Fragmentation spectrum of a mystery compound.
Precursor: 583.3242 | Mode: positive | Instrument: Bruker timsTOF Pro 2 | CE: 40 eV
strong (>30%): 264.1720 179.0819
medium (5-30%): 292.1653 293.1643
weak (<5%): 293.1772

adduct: [2M+H]+
formula: C15H21N3O3
smiles: CC(C)CC1C(=O)NCCN1C(=O)c1cc(C2CC2)no1
